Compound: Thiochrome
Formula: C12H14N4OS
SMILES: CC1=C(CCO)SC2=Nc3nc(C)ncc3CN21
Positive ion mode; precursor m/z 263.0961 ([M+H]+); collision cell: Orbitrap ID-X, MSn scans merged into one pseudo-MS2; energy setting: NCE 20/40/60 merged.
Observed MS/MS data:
263.0962 100 C12H15N4OS+
199.0979 37 C11H11N4+
147.0790 26
232.0780 22 C11H12N4S+
173.0823 14
146.0712 14
231.0701 12 C11H11N4S+
158.0713 7
43.0179 7 C2H3O+
115.0211 7 C5H7OS+
105.0447 5 C6H5N2+
172.0871 5
78.0338 5 C5H4N+
131.0604 4
191.0513 4
79.0416 4 C5H5N+
